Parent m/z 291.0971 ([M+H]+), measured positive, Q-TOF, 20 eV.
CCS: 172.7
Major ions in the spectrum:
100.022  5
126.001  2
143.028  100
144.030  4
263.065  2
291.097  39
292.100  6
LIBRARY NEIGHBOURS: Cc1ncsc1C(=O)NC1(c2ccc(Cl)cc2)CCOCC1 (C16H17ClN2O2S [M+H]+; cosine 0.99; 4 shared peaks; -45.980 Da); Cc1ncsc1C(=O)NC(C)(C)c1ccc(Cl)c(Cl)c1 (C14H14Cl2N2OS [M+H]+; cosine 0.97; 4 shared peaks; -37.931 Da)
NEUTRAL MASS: 290.0889
CANDIDATE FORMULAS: C7H17ClF2N6S (+2.2 ppm), C20H12F2 (-3.0 ppm), C15H15FN2OS (+3.1 ppm), C8H16F2N2O7 (-9.4 ppm); 44 CHNOPSFCl formulas within 10 ppm
FORMULA: C15H15FN2OS
FRAGMENTS: 143.028 C5H7N2OS+, 100.022 C4H6NS+
SMILES: C1CCC1(NC(=O)c1scnc1C)c1ccc(F)cc1
